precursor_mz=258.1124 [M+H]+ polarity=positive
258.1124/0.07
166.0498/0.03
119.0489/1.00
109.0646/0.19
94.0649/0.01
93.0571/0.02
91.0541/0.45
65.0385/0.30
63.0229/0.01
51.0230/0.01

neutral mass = 257.1052
formula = C15H15NO3
precursor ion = C15H16NO3+
fragments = 119.0489 C8H7O+; 91.0541 C7H7+; 65.0385 C5H5+
class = Carbonyl compounds
smiles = Cc1ccc(C(=O)c2ccc(CC(=O)O)n2C)cc1
name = tolmetin
instrument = Orbitrap ID-X, MSn scans merged into one pseudo-MS2
collision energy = merged NCE 20/30/40/60
